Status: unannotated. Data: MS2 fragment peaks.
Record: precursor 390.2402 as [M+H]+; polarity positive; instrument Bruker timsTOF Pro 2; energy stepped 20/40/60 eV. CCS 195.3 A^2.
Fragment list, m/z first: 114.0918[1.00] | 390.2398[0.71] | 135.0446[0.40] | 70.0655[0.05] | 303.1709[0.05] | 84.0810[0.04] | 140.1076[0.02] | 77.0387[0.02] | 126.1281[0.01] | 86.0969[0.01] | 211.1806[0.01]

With [M+H]+ as the ion type, we get M = 390.2402 - 1.0073 = 389.2329.
Q: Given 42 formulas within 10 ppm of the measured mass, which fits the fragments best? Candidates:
C14H31N9O2S +2.0 ppm, 100%
C19H28FN7O -2.6 ppm, 100%
C21H31N3O4 +3.8 ppm, 100%
C15H32N7O3P +6.4 ppm, 100%
Result: C21H31N3O4 (+3.8 ppm, RDBE 8). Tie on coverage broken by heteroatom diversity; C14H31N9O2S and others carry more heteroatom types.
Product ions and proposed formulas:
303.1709 C17H23N2O3+, loss of morpholine (C4H9NO)
135.0446 C8H7O2+, loss of C13H25N3O2; methylenedioxybenzyl or methoxybenzoyl
114.0918 C6H12NO+, loss of C15H20N2O3
84.0810 C5H10N+, loss of C16H22N2O4
70.0655 C4H8N+, loss of C17H24N2O4
Annotation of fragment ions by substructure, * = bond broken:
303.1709 *CCN(CC(=O)NCc1ccc2c(c1)OCO2)C1CCCC1
135.0446 *Cc1ccc2c(c1)OCO2
114.0918 *CCN1CCOCC1
84.0810 *N(*)C1CCCC1
Record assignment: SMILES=O=C(CN(CCN1CCOCC1)C1CCCC1)NCc1ccc2c(c1)OCO2; formula=C21H31N3O4
Isomeric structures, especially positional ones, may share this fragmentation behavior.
